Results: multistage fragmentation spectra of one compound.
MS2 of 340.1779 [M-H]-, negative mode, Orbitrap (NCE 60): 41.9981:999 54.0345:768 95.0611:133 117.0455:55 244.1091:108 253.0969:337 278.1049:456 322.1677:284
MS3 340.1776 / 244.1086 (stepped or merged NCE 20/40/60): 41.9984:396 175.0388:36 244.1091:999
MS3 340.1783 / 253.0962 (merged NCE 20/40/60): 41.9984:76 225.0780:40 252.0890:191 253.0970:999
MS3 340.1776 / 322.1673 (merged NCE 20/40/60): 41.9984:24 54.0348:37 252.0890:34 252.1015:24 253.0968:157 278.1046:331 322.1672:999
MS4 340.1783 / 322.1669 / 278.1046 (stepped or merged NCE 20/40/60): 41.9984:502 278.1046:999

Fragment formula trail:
C18H22N5O2-, minus C5H8N2 gives C13H14N3O2-
C18H22N5O2-, minus C5H11O gives C13H11N5O-
C18H22N5O2-, minus H2O gives C18H20N5O-, minus C3H8 gives C15H12N5O-
{"formula": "C18H23N5O2", "smiles": "c1cc(C(N)=O)c(N2CCCCC2)cc1NC(=O)c1cc(C)nn1C"}
